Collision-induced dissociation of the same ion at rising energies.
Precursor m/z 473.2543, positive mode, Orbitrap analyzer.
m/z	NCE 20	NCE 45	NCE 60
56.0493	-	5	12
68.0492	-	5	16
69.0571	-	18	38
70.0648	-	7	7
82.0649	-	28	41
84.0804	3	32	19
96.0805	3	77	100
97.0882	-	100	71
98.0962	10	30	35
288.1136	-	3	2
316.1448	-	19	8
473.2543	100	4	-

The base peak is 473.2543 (C28H33N4O3+) when the collision energy is low and 96.0805 (C6H10N+) when it is high.
{"adduct": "[M+H]+", "fragments": "98.0962 C6H12N+, 97.0882 C6H11N+, 96.0805 C6H10N+, 84.0804 C5H10N+, 82.0649 C5H8N+, 69.0571 C4H7N+, 68.0492 C4H6N+, 56.0493 C3H6N+", "formula": "C28H32N4O3", "class": "Phenol ethers", "smiles": "C1=CCOCc2cc(ccc2OCCN2CCCC2)Nc2nccc(n2)-c2cccc(c2)COC1", "name": "Pacritinib"}
